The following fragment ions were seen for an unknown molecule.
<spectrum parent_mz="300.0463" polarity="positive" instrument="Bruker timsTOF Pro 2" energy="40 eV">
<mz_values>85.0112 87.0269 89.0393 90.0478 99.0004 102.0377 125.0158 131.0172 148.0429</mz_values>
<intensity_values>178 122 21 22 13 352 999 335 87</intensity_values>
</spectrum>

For [M+H]+ the neutral molecule weighs 300.0463 - 1.0073 = 299.0390.
Accurate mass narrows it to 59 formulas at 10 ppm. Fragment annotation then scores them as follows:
C8H11F2N3O5S +0.9 ppm, 100%
C13H14ClNO3S +2.4 ppm, 100%
C11H13N3O3S2 -2.7 ppm, 100%
C12H14NO4PS +3.0 ppm, 100%
C9H7F2N7OS -3.6 ppm, 100%
Both C13H14ClNO3S and C11H13N3O3S2 account for the product ions equally. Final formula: C13H14ClNO3S (+2.4 ppm, RDBE 7).
Given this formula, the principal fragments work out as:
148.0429 C5H10NO2S+, loss of C8H5ClO
131.0172 C5H7O2S+, loss of C8H8ClNO
125.0158 C7H6Cl+, loss of C6H9NO3S; chlorobenzyl
102.0377 C4H8NS+, loss of C9H7ClO3
87.0269 C4H7S+, loss of C9H8ClNO3
85.0112 C4H5S+, loss of C9H10ClNO3
Assigned: 3-[2-(3-chlorophenyl)acetamido]thiolane-3-carboxylic acid / C13H14ClNO3S / O=C(Cc1cccc(Cl)c1)NC1(C(=O)O)CCSC1
